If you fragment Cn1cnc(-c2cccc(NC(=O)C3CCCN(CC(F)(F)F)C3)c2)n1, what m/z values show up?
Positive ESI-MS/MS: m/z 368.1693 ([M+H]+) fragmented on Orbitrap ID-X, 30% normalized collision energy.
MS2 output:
121.0509:4 138.0527:2 149.0763:3 166.0839:100 175.0980:55 194.0789:16 203.0569:2 213.1138:2
